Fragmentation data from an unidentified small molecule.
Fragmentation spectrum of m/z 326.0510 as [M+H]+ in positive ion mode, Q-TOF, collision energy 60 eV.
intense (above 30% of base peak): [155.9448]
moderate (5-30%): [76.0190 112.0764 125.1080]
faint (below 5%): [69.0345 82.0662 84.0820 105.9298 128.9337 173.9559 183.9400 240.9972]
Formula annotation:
C13H16BrN3O2
Exam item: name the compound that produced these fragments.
3-bromo-N-methyl-N-[2-(2-oxopyrrolidin-1-yl)ethyl]pyridine-2-carboxamide
Q: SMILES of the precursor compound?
CN(CCN1CCCC1=O)C(=O)c1ncccc1Br
